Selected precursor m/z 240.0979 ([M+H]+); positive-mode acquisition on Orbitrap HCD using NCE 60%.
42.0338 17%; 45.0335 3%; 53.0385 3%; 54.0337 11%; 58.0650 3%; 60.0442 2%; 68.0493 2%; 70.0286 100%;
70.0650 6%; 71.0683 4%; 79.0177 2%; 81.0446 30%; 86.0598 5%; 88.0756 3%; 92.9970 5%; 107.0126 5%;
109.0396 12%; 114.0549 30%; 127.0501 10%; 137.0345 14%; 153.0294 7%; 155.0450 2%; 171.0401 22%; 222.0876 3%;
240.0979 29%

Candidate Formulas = C10H13N3O4 (+0.1 ppm), C8H15F2N3OS (+1.0 ppm), C10H19ClFNS (-1.9 ppm), C7H14FN3O5 (-4.7 ppm)
Formula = C10H13N3O4
Fragments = 114.0549 C5H8NO2+, 81.0446 C4H5N2+, 70.0286 C3H4NO+
Smiles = Cn1nc(C(=O)N2CCOCC2)cc1C(=O)O
